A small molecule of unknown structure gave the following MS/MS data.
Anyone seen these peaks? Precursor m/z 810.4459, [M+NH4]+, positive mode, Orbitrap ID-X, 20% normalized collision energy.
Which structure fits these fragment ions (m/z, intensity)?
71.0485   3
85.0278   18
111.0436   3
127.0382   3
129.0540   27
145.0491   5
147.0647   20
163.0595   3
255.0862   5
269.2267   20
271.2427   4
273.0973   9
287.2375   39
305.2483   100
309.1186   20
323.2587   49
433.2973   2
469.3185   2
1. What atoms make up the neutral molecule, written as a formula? C38H64O17
2. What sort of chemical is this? Prenol lipids / Terpene glycosides
3. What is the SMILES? CC1OC(OC2C(CO)OC(OC3CCC4(C)C5CCC(C)(C(CO)OC6OC(CO)C(O)C(O)C6O)CC5=CCC4C3(C)C)C(O)C2O)C(O)C(O)C1O
